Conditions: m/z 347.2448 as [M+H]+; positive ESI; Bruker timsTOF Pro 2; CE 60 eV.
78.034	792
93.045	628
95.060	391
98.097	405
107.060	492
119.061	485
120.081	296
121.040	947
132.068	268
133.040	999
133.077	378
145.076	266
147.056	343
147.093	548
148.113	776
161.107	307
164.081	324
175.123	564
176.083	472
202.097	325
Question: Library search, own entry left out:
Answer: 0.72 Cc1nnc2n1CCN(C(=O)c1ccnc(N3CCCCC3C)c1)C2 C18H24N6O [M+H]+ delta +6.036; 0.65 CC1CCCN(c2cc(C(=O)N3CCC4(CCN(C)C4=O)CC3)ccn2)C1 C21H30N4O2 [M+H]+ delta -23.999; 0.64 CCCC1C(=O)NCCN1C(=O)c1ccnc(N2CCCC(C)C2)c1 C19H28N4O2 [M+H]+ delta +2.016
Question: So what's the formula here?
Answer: C19H30N4O2
Question: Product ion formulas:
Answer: 175.123 C11H15N2+; 147.093 C9H11N2+; 133.040 C7H5N2O+; 121.040 C6H5N2O+; 119.061 C7H7N2+; 107.060 C6H7N2+; 93.045 C5H5N2+; 78.034 C5H4N+
Question: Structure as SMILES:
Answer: CC(O)CN1CCN(C(=O)c2ccnc(N3CCCCC3C)c2)CC1
